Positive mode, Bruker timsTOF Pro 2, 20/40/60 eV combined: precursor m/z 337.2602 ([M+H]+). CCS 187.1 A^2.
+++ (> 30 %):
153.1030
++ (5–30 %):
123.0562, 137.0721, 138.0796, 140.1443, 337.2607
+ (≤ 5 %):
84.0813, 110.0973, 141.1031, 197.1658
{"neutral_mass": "336.2525", "precursor_ion": "C18H33N4O2+", "fragments": "153.1030 C8H13N2O+, 140.1443 C9H18N+, 138.0796 C7H10N2O+", "formula": "C18H32N4O2", "rdbe": "5", "groups": "amide; methoxy; tertiary amine; piperidine; pyrazole", "name": "N-[(3-ethyl-5-methoxy-1-methyl-1H-pyrazol-4-yl)methyl]-3-methyl-2-(piperidin-1-yl)butanamide", "smiles": "CCc1nn(C)c(OC)c1CNC(=O)C(C(C)C)N1CCCCC1"}
